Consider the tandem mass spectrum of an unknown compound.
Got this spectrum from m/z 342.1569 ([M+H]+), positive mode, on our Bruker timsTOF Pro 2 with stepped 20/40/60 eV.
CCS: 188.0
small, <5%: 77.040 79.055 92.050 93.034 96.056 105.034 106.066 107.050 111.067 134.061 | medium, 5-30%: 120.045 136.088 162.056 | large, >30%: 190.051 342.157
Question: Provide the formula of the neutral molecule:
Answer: C17H19N5O3
Question: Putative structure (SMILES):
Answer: C1(n2c(C)nnc2CNC(=O)c2ccc3c(c2)N(C)C(=O)CO3)CC1
